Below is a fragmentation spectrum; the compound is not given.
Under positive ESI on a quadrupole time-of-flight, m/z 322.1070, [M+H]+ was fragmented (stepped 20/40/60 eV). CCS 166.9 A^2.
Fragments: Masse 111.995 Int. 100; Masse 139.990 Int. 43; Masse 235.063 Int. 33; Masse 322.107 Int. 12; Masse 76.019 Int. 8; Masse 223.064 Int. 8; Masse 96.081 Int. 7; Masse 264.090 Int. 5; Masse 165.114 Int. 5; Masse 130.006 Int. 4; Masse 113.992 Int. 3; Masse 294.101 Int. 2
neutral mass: 321.0993
precursor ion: C14H17ClN5O2+
fragments: 235.063 C12H12ClN2O+, 223.064 C11H12ClN2O+, 165.114 C8H13N4+, 139.990 C6H3ClNO+, 111.995 C5H3ClN+, 96.081 C6H10N+, 76.019 C5H2N+
formula: C14H16ClN5O2
rdbe: 9
groups: amide, alcohol, pyridine, piperidine, aryl chloride
smiles: O=C(c1ccc(Cl)cn1)N1CCCC(O)(Cn2ccnn2)C1
